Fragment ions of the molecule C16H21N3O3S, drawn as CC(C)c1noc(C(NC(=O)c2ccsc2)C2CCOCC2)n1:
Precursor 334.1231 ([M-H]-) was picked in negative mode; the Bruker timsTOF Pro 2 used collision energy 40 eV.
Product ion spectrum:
82.9972 998 C4H3S-
108.0481 80
110.0608 127 C6H8NO-
126.0023 999 C5H4NOS-
149.0448 156
151.0510 65 C7H7N2O2-
158.0613 354
164.0197 56
207.1169 70
222.0583 239 C11H12NO2S-
222.0649 91
223.0671 74 C11H13NO2S-
CCS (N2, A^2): 186.8
